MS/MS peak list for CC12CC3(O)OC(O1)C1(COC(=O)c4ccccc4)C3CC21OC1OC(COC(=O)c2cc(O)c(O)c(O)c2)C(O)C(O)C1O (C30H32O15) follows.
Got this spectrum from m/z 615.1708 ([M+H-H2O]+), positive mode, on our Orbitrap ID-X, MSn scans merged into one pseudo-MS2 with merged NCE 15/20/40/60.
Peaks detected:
51.0229 ... 49% C4H3+
67.0540 ... 10% C5H7+
69.0333 ... 9% C4H5O+
79.0177 ... 49% C5H3O+
81.0333 ... 12% C5H5O+
97.0281 ... 9% C5H5O2+
107.0127 ... 10% C6H3O2+
123.0438 ... 18% C7H7O2+
127.0388 ... 12% C6H7O3+
143.0338 ... 11% C6H7O4+
153.0181 ... 100% C7H5O4+
171.0287 ... 24% C7H7O5+
179.0703 ... 20% C10H11O3+
297.0608 ... 19% C13H13O8+
315.0710 ... 45% C13H15O9+
331.0808 ... 20% C17H15O7+
